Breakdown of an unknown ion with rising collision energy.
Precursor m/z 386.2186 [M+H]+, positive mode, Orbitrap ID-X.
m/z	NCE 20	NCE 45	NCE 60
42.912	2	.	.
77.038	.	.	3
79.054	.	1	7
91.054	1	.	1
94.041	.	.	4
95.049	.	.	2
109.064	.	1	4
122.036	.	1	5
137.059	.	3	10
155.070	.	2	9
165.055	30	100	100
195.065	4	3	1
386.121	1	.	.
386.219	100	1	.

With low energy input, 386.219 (C20H28N5O3+) is the prominent product ion; with high energy input, 165.055 (C9H9O3+) is.
- Write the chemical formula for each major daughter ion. 165.055 C9H9O3+, 137.059 C8H9O2+
- Assigned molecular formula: C20H27N5O3
- SMILES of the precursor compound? O=C(c1ccc(OC)c(OC)c1)N1CCN(c2nc(C)cc(NCC)n2)CC1
